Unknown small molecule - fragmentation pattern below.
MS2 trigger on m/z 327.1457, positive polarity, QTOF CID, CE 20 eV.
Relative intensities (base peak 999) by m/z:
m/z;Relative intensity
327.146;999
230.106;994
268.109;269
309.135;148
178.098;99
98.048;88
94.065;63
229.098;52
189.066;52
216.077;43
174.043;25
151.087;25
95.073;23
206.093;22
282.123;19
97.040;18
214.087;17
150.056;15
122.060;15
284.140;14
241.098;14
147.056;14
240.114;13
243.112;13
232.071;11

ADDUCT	[M+H]+
NEUTRAL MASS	326.1379
PRECURSOR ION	C17H19N4O3+
FRAGMENTS	309.135 C17H17N4O2+; 268.109 C15H14N3O2+; 230.106 C13H14N2O2+
NEUTRAL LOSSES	H2O (water) to 309.135
FORMULA	C17H18N4O3
RDBE	11
NAME	1-cyano-N-{4-[(5-methyl-1,3,4-oxadiazol-2-yl)methoxy]phenyl}cyclopentane-1-carboxamide
SMILES	Cc1nnc(COc2ccc(NC(=O)C3(C#N)CCCC3)cc2)o1
